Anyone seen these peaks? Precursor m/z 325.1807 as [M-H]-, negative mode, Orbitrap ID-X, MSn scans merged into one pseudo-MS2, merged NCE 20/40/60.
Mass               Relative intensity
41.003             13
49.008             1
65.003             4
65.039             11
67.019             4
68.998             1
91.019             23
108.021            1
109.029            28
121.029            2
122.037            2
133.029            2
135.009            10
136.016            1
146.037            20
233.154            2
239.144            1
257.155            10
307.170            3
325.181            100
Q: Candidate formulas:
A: C21H26O3 (-0.7 ppm), C13H30N2O5S (+1.3 ppm), C13H28ClFN4O2 (-1.6 ppm); 15 CHNOPSFCl formulas within 5 ppm
Q: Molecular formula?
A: C21H26O3
Q: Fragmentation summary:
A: 146.037 C9H6O2-; 109.029 C6H5O2-; 91.019 C6H3O-; 65.039 C5H5-; 41.003 C2HO-
Q: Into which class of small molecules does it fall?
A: Organic oxygen compounds / Organooxygen compounds
Q: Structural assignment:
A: O=C(CCCCCCCCc1ccccc1)c1c(O)cccc1O
Q: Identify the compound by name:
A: Malabaricone a
Q: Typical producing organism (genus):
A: Myristica
